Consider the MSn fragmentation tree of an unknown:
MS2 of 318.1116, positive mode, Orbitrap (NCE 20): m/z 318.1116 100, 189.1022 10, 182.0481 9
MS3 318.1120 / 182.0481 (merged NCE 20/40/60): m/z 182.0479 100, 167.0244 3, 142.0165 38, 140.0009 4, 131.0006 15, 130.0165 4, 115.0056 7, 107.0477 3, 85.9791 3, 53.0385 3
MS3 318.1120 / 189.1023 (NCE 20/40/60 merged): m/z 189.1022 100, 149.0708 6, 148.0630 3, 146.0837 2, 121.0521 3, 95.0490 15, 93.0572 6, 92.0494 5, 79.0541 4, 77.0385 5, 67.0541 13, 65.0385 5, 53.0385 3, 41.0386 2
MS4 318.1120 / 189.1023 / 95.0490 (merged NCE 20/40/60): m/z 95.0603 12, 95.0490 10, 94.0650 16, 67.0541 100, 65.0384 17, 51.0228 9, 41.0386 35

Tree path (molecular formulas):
C15H17ClN5O+, minus C7H8N2O gives C8H9ClN3+
C15H17ClN5O+, minus C4H4ClN3 gives C11H13N2O+
Give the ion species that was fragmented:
[M+H]+
Best-fit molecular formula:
C15H16ClN5O
Best-matching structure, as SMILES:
O=c1ccc(C2CC2)nn1CC1CN(c2ncc(Cl)cn2)C1
